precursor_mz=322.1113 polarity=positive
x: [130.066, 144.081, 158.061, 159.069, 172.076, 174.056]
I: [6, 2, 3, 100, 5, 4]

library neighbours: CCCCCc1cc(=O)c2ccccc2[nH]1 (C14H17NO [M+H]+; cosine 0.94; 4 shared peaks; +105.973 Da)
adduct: [M+H]+
neutral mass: 321.1035
formula: C16H19NO4S
fragments: 159.069 C10H9NO+; 158.061 C10H8NO+; 130.066 C9H8N+
rdbe: 8
groups: phenol, aniline nitrogen, sulfonamide, benzene ring
smiles: O=S(=O)(CC1CCCCO1)Nc1cccc2cccc(O)c12
name: N-(8-hydroxynaphthalen-1-yl)-1-(oxan-2-yl)methanesulfonamide
instrument: Bruker timsTOF Pro 2
collision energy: 40 eV
ccs: 169.5
